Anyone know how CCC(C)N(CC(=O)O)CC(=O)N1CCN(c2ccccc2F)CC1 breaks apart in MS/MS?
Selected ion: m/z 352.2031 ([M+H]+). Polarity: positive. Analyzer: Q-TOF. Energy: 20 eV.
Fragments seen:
0-5%: 179.099 [C10H12FN2+] | 5-30%: 306.198 [C17H25FN3O+], 250.136 [C13H17FN3O+], 181.115 [C10H14FN2+], 88.040 [C3H6NO2+] | 30-100%: 352.204 [C18H27FN3O3+], 296.141 [C14H19FN3O3+], 144.102 [C7H14NO2+]
